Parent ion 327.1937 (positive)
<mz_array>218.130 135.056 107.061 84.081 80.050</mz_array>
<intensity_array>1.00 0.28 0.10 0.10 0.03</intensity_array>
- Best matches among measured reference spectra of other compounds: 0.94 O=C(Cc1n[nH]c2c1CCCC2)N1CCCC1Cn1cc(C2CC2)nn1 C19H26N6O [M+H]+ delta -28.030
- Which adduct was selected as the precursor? [M+H]+
- Top-ranked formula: C17H22N6O
- Give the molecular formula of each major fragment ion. 218.130 C12H16N3O+, 135.056 C7H7N2O+, 84.081 C5H10N+
- Present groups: amide; pyrrolidine; pyrazole
- Annotation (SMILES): O=C(c1c[nH]nc1C1CC1)N1CCCC1Cn1cc(C2CC2)nn1
- Instrument: Bruker timsTOF Pro 2
- Which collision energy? 40 eV
- Collision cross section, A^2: 177.5
